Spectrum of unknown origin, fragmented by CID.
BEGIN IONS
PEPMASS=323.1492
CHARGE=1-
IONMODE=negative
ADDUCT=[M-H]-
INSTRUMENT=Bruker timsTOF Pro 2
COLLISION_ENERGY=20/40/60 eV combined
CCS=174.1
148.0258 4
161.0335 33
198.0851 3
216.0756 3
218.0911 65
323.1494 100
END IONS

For [M-H]- the neutral molecule weighs 323.1492 + 1.0073 = 324.1565.
Formula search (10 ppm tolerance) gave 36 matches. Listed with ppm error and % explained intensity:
C11H25FN6S2 -0.4 ppm, 100%
C16H19F3N4 +0.9 ppm, 100%
C13H20N6O4 +5.8 ppm, 100%
C12H24N2O8 +9.9 ppm, 100%
Coverage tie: C16H19F3N4 and C13H20N6O4. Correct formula C16H19F3N4, mass error +0.9 ppm, RDBE 8.
The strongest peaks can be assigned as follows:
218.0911 C9H11F3N3-, loss of C7H7N
161.0335 C6H4F3N2-, loss of C10H14N2
148.0258 C5H3F3N2-, loss of C11H15N2
Suggested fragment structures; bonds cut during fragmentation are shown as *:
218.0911 *N1CCCC(c2ncc(C(F)(F)F)[nH]2)C1
148.0258 *C(*)c1ncc(C(F)(F)F)[nH]1
Result: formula C16H19F3N4, SMILES C(c1ncccc1C)N1CCCC(c2ncc(C(F)(F)F)[nH]2)C1
